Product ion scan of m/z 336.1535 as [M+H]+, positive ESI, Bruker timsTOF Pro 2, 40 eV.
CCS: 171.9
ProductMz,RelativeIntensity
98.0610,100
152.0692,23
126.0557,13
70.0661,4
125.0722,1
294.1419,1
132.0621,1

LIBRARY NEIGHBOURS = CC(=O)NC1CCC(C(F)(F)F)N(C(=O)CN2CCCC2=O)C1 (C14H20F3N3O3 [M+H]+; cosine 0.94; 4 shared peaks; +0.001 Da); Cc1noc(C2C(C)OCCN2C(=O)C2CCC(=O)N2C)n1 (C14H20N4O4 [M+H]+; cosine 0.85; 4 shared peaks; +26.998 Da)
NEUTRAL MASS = 335.1457
FORMULA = C14H20F3N3O3
FRAGMENTS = 152.0692 C6H9F3N+, 98.0610 C5H8NO+, 70.0661 C4H8N+
GROUPS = amide, lactam, piperidine, trifluoromethyl
SMILES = CC(=O)N1CC(NC(=O)CN2CCCC2=O)CCC1C(F)(F)F
